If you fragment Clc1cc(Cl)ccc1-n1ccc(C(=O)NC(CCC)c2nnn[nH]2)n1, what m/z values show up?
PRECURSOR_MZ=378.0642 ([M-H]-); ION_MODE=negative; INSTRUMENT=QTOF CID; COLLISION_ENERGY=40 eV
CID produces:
#mass	relative abundance	Ion
95.0610	3
123.0681	6	C5H7N4-
139.0302	15	C9H3N2-
159.9712	7
175.0071	49	C9H4ClN2-
210.9843	100	C9H5Cl2N2-
CCS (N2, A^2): 198.1
